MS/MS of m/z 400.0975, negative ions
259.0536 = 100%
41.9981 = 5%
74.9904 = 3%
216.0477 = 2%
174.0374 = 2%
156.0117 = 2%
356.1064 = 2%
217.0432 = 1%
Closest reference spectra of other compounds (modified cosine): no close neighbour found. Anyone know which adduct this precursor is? [M-H]-. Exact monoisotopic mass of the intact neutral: 401.1045. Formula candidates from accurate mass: C11H21ClFN7O4S (-0.1 ppm), C9H23ClF3N7OS2 (+0.4 ppm), C19H19N3O5S (+0.6 ppm), C11H19Cl2F2N9O (-2.5 ppm), C10H24ClF3N5O2PS (+4.7 ppm); 87 CHNOPSFCl formulas within 5 ppm. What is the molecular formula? C19H19N3O5S. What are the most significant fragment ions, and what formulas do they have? 259.0536 C13H11N2O2S-, 41.9981 CNO-. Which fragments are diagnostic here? 41.9981 = cyanate. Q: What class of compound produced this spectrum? Carboxylic acids and derivatives / Amino acids, peptides, and analogues. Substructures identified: carboxylic acid, amide, lactam, thioether, benzene ring. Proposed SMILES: Cc1onc(-c2ccccc2)c1C(=O)NC1C(=O)N2C1SC(C)(C)C2C(=O)O. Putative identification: oxacillin. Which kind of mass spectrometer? Orbitrap ID-X. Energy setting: NCE 20.
